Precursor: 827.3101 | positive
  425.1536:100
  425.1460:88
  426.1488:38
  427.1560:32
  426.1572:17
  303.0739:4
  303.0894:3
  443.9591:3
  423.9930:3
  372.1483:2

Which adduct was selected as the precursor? [2M+Na]+
Molecule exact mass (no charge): 402.1613
Molecular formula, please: C21H26N2O4S
Canonical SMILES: COCc1cccc(CNC(=O)c2cccc(S(=O)(=O)NC3CCCC3)c2)c1
Q: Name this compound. 3-(cyclopentylsulfamoyl)-N-{[3-(methoxymethyl)phenyl]methyl}benzamide
MS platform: Bruker timsTOF Pro 2
Which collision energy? 40 eV
CCS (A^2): 272.3
